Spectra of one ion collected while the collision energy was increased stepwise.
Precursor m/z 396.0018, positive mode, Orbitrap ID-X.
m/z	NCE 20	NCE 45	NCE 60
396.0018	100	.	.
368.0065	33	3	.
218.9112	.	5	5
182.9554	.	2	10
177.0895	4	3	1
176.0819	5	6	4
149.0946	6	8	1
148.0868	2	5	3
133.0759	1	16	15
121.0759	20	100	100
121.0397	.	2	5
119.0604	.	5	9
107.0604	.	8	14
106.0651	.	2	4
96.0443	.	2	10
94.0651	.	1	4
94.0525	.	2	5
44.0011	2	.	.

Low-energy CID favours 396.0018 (C15H15BrN3O3S+), whereas high-energy CID favours 121.0759 (C7H9N2+).
adduct: [M+H]+
fragments: 368.0065 C14H15BrN3O2S+; 133.0759 C8H9N2+; 121.0759 C7H9N2+; 107.0604 C6H7N2+
formula: C15H14BrN3O3S
smiles: O=C1CN(S(=O)(=O)c2ccc(Br)cc2)CCN1c1ccccn1
